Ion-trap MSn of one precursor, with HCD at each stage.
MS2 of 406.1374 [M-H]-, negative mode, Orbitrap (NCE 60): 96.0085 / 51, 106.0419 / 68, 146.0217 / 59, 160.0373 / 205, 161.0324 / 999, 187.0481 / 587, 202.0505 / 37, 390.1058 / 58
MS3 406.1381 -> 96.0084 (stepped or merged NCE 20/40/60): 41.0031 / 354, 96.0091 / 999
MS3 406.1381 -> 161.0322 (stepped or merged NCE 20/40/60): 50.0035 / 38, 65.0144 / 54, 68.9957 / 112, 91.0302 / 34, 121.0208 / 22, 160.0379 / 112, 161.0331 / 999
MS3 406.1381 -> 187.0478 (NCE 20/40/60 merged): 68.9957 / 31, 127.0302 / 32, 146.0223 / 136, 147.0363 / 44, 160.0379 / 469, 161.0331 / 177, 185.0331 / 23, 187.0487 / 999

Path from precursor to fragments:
C20H19F3N3O3- -(C16H17F3N2O)-> C4H2NO2-
C20H19F3N3O3- -(C14H15NO3)-> C6H4F3N2-
C20H19F3N3O3- -(C12H13NO3)-> C8H6F3N2-
{"formula": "C20H20F3N3O3", "smiles": "COc1ccc(CCC(=O)N2CCN(c3ccnc(C(F)(F)F)c3)C(=O)C2)cc1"}
